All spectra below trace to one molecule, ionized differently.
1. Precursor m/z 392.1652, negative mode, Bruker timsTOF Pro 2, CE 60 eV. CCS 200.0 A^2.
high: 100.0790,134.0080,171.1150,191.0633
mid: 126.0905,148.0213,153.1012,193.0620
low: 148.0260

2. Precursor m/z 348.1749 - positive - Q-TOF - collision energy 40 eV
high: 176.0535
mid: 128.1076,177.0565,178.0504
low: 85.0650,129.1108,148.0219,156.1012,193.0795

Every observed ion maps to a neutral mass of 347.1670 from 392.1652 as [M+HCOO]-, 347.1676 from 348.1749 as [M+H]+.
- What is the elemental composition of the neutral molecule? C18H25N3O2S
- Annotate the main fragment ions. from the [M+H]+ precursor, 193.0795 C10H13N2S+, 176.0535 C10H10NS+, 128.1076 C7H14NO+, 85.0650 C5H9O+
- Structural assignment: CC(NC(=O)C(C)(C)C)C(=O)NCCCc1nc2ccccc2s1
